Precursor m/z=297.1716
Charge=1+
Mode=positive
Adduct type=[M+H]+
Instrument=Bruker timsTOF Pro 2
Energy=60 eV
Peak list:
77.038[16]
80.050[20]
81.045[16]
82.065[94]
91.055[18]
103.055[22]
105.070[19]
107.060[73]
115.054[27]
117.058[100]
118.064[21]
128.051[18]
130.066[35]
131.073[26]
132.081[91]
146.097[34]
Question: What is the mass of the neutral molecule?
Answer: 296.1637
Question: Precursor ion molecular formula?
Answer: C17H21N4O+
Question: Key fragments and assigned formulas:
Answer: 132.081 C9H10N+, 130.066 C9H8N+, 117.058 C8H7N+, 107.060 C6H7N2+, 82.065 C5H8N+
Question: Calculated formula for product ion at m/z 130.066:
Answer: C9H8N+
Question: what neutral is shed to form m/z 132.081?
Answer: C8H11N3O
Question: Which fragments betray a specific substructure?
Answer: 91.055 = benzyl/tropylium
Question: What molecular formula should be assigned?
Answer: C17H20N4O
Question: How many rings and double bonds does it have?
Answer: 10
Question: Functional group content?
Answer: amide, tertiary amine, benzene ring, pyrazole
Question: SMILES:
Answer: CC(C(=O)N1CCc2ccccc21)N1CC(n2cccn2)C1
